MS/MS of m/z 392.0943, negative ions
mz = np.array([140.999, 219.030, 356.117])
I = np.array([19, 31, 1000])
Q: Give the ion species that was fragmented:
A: [M+Cl]-
Q: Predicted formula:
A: C19H20ClN3O2
Q: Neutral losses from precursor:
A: ClH (hydrogen chloride) to 356.117
Q: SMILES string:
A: NC1(C(=O)Nc2ccc(Oc3ccncc3)c(Cl)c2)CC2(CCC2)C1
Q: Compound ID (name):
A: 2-amino-N-[3-chloro-4-(pyridin-4-yloxy)phenyl]spiro[3.3]heptane-2-carboxamide
Q: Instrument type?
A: Bruker timsTOF Pro 2
Q: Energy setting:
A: 20 eV
Q: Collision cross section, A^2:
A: 201.0
